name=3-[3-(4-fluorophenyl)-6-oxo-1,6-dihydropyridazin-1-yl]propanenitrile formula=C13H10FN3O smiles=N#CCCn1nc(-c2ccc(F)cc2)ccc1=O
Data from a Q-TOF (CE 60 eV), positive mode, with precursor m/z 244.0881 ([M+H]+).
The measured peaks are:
strong, > 30 %: m/z 95.030 [C6H4F+]	75.024
medium, 5–30 %: m/z 74.016	133.045	109.046 [C7H6F+]	146.041	80.013 [C4H2NO+]	111.048	122.041	73.008 [C6H+]	83.030	116.051
weak, ≤ 5 %: m/z 146.054	126.034	89.039	113.040
CCS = 155.7
